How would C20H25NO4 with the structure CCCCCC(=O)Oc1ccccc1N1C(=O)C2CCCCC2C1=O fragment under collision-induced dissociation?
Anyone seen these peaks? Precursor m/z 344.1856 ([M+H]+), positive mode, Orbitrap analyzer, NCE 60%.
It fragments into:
m/e | abundance | ion
--- | --- | ---
41.0384 | 237 | C3H5+
43.0540 | 395 | C3H7+
67.0538 | 330 | C5H7+
71.0851 | 323 | C5H11+
81.0694 | 671 | C6H9+
107.0487 | 314 | C7H7O+
108.0438 | 364 | C6H6NO+
110.0598 | 212 | C6H8NO+
120.0439 | 206 | C7H6NO+
134.0595 | 457 | C8H8NO+
136.0389 | 428 | C7H6NO2+
146.0594 | 476 | C9H8NO+
200.1068 | 1000 | C13H14NO+
